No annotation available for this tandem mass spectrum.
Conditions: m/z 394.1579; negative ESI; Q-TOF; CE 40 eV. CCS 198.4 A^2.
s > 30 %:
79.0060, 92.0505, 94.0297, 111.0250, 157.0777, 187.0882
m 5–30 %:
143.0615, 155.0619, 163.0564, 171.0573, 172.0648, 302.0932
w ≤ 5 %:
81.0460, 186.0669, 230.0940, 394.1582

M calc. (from [M-H]-): 394.1579 + 1.0073 = 395.1652 Da
102 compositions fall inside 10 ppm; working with C22H22FN3O3 (+1.7 ppm; RDBE 13).
Taking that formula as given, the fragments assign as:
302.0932 C18H12N3O2-, loss of C4H9FO
187.0882 C11H11N2O-, loss of C11H10FNO2
163.0564 C10H8FO-, loss of C12H13N3O2
157.0777 C10H9N2-, loss of C12H12FNO3
155.0619 C10H7N2-, loss of C12H14FNO3
111.0250 C6H4FO-, loss of C16H17N3O2
94.0297 C5H4NO-, loss of C17H17FN2O2
Fragment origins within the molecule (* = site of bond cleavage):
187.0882 *c1cnn(-c2ccccc2)c1COC
163.0564 *C1CCCOc2cc(F)ccc21
157.0777 *Cc1c(*)cnn1-c1ccccc1
155.0619 *Cc1c(*)cnn1-c1ccccc1
The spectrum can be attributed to N-(8-fluoro-2,3,4,5-tetrahydro-1-benzoxepin-5-yl)-5-(methoxymethyl)-1-phenyl-1H-pyrazole-4-carboxamide, C22H22FN3O3, c1ccccc1-n1ncc(C(=O)NC2CCCOc3cc(F)ccc32)c1COC.
Note: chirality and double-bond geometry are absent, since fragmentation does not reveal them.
